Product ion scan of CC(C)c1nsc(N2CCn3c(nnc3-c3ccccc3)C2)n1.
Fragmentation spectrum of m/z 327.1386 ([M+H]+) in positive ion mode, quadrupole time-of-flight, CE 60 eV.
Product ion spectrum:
**Big peaks, > 30 %** 104.0497
**Mid-size peaks, 5–30 %** 77.0385 [C6H5+], 172.0872 [C10H10N3+], 158.0721 [C9H8N3+], 226.1090
**Small peaks, ≤ 5 %** 101.0169, 91.0543, 146.0717 [C8H8N3+], 103.0545, 199.0977 [C11H11N4+]
